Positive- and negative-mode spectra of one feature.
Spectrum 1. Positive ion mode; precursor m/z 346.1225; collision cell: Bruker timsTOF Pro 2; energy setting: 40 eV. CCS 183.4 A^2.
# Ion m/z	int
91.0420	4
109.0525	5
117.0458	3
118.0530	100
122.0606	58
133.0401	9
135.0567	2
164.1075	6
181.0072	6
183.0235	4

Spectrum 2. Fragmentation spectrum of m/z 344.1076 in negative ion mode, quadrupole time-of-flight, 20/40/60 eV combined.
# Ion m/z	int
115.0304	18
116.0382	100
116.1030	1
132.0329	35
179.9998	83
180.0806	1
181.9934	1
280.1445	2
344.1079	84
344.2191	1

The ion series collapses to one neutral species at 345.1152 from 346.1225 as [M+H]+; 345.1149 from 344.1076 as [M-H]-.
1. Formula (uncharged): C17H19N3O3S
2. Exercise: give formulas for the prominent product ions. from the [M-H]- precursor, 179.9998 C7H4N2O2S-, 116.0382 C7H4N2-, 115.0304 C7H3N2-
3. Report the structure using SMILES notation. CC(C)CN(c1cccc(O)c1)S(=O)(=O)c1c[nH]c2ncccc12
4. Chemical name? N-(3-hydroxyphenyl)-N-(2-methylpropyl)-1H-pyrrolo[2,3-b]pyridine-3-sulfonamide
